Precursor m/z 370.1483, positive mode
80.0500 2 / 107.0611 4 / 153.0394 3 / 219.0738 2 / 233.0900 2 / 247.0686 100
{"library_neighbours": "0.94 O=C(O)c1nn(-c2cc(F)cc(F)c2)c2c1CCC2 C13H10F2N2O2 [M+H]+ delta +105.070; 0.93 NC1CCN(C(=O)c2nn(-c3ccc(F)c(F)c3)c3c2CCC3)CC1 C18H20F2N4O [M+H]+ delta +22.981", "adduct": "[M+H]+", "neutral_mass": "369.1401", "formula": "C19H17F2N5O", "fragments": "247.0686 C13H9F2N2O+", "smiles": "O=C(c1nn(-c2ccc(F)c(F)c2)c2c1CCC2)N1CCc2[nH]ncc2C1", "name": "1-(3,4-difluorophenyl)-3-{1H,4H,5H,6H,7H-pyrazolo[4,3-c]pyridine-5-carbonyl}-1H,4H,5H,6H-cyclopenta[c]pyrazole", "instrument": "Bruker timsTOF Pro 2", "collision_energy": "40 eV", "ccs": "188.3"}
